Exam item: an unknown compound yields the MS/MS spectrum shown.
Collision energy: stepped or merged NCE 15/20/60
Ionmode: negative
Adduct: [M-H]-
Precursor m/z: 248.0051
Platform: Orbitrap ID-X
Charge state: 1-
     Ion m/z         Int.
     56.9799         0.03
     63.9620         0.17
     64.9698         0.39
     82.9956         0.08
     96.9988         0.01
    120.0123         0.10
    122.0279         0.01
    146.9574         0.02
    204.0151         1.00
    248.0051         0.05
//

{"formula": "C8H11NO4S2", "smiles": "CCCNS(=O)(=O)c1csc(C(=O)O)c1", "name": "4-(propylsulfamoyl)thiophene-2-carboxylic acid"}
